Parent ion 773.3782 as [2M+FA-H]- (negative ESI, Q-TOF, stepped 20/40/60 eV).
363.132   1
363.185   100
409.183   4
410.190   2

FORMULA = C21H24N4O2
FRAGMENTS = 363.185 C21H23N4O2-
RDBE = 12
